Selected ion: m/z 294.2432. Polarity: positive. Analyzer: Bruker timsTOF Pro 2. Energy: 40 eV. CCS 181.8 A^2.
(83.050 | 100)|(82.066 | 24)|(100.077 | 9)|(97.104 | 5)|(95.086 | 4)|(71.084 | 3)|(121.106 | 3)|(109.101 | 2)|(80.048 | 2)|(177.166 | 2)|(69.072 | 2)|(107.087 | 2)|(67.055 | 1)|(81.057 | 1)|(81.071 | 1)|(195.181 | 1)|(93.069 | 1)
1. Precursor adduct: [M+H-H2O]+
2. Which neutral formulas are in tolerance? C18H33NO3 (+1.4 ppm), C11H30FN7O2 (+6.4 ppm), C16H30FN5 (-6.5 ppm), C16H32F3NO (+9.3 ppm)
3. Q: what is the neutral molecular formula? C18H33NO3
4. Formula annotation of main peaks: 100.077 C5H10NO+; 95.086 C7H11+; 83.050 C5H7O+; 82.066 C5H8N+; 71.084 C5H11+
5. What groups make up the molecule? amide; alcohol
6. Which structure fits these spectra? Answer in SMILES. CCC(C)(C)C1CCC(CC(=O)NCC2(O)CCOC2)CC1
